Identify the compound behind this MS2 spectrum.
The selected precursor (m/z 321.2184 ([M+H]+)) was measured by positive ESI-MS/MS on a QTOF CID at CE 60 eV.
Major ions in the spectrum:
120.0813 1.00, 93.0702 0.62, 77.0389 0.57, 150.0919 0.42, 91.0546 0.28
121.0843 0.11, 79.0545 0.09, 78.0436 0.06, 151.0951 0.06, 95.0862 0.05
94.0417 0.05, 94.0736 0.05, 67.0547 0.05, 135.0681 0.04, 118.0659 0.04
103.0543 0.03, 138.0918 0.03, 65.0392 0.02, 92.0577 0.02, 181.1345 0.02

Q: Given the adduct [M+H]+, what is the neutral mass? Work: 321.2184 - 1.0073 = 320.2111 Da.
Mass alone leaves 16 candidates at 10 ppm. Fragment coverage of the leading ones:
C18H28N2O3 +3.5 ppm, 94%
C16H25FN6 -4.2 ppm, 76%
C23H28O -9.0 ppm, 49%
C18H28N2O3 explains m/z 181.1345 as C10H17N2O+, a fragment for which C16H25FN6 has no subformula.
Fragment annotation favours C18H28N2O3, with a +3.5 ppm error and RDBE of 6.
Breaking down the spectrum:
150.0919 C9H12NO+, loss of C9H17NO2
120.0813 C8H10N+, loss of C10H19NO3
93.0702 C7H9+, loss of C11H20N2O3
91.0546 C7H7+, loss of C11H22N2O3
77.0389 C6H5+, loss of C12H24N2O3
Here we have N-[(4-methoxy-3,5-dimethylpyridin-2-yl)methyl]-N-methyl-3-(oxan-4-yl)propanamide, C18H28N2O3, whose SMILES is COc1c(C)cnc(CN(C)C(=O)CCC2CCOCC2)c1C.
